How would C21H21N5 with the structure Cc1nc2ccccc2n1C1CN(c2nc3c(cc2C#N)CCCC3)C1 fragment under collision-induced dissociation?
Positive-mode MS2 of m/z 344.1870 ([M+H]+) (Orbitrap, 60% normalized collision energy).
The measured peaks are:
strong (>30%): 157.0759 [C10H9N2+] 175.0866 184.0869 [C11H10N3+] 212.1183 [C13H14N3+]
medium (5-30%): 130.0650 [C9H8N+] 140.0493 [C10H6N+] 142.0525 [C9H6N2+] 155.0601 [C10H7N2+] 159.0916 [C10H11N2+]
weak (<5%): 103.0542 156.0681 [C10H8N2+] 185.1073 [C12H13N2+]
